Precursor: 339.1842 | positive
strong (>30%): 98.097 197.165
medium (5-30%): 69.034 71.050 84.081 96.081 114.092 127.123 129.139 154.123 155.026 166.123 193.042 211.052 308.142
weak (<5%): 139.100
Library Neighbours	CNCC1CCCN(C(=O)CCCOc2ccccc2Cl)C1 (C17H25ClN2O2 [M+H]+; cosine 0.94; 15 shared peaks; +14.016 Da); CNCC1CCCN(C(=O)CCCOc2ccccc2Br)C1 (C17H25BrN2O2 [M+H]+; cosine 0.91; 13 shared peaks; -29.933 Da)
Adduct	[M+H]+
Candidate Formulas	C18H27ClN2O2 (+2.4 ppm), C24H22N2 (-4.1 ppm), C13H28Cl2N6 (+4.9 ppm); 39 CHNOPSFCl formulas within 10 ppm
Formula	C18H27ClN2O2
Fragments	211.052 C11H12ClO2+, 197.165 C11H21N2O+, 155.026 C8H8ClO+, 154.123 C9H16NO+, 129.139 C7H17N2+, 127.123 C7H15N2+, 98.097 C6H12N+, 84.081 C5H10N+
Diagnostic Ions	84.081 = tetrahydropyridinium (piperidine type)
Smiles	CNCC1CCCN(C(=O)CCCOc2ccc(Cl)c(C)c2)C1
Instrument	Bruker timsTOF Pro 2
Collision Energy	40 eV
Ccs	174.0
